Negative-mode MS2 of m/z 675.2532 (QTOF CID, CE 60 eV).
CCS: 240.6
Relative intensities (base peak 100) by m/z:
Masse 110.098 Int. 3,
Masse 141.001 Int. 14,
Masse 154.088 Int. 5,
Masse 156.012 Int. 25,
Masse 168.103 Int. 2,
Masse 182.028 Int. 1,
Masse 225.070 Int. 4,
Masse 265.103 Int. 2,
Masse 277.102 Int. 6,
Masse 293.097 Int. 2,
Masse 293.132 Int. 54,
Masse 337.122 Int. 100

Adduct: [2M-H]-
Formula: C16H22N2O4S
Groups: carboxylic acid; tertiary amine; sulfonamide; benzene ring; piperazine
Smiles: C1CC1(CC(=O)O)CN1CCN(S(=O)(=O)c2ccccc2)CC1
Name: 2-(1-{[4-(benzenesulfonyl)piperazin-1-yl]methyl}cyclopropyl)acetic acid
